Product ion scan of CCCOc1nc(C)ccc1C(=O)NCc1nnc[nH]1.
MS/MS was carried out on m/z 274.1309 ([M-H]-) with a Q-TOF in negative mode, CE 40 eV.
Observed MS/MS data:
# >30%
151.0514
# 5-30%
108.0455 / 133.0400 / 132.0565 / 95.0359 / 123.0315 / 98.0357
# <5%
68.0252 / 160.0507 / 214.0721 / 187.0610 / 106.0287 / 186.0790
